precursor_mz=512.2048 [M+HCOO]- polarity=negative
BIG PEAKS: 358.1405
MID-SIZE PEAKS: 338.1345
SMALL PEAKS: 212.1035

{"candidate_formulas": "C22H30FN3O7 (-0.4 ppm), C17H33F4N3O5S (-2.4 ppm), C16H34N7O5PS (-2.9 ppm), C20H29F4N3O5 (+4.8 ppm); 99 CHNOPSFCl formulas within 5 ppm", "formula": "C22H30FN3O7", "class": "Hybrid peptides", "smiles": "COC(=O)CC(NC(=O)C(C)NC(=O)C(NC(=O)OCc1ccccc1)C(C)C)C(=O)CF", "instrument": "Orbitrap ID-X", "collision_energy": "15% (normalized)"}
